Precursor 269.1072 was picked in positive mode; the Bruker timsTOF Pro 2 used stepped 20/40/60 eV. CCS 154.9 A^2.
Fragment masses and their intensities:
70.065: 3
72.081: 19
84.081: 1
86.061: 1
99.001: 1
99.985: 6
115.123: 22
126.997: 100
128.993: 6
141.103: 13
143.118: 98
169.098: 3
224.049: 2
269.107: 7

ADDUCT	[M+H]+
FORMULA	C11H16N4O2S
GROUPS	lactam; urea; thiazole
SMILES	CCN1CCCN(C(=O)Nc2nccs2)CC1=O
